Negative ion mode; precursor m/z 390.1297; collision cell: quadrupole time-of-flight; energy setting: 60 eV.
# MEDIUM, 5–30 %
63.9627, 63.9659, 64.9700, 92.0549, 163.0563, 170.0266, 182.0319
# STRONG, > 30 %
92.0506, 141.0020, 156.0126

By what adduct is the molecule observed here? [M-H]-. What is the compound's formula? C19H22FN3O3S. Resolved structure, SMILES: N1(S(=O)(=O)c2ccccc2)CCCN(C(=O)NCc2cccc(F)c2)CC1.
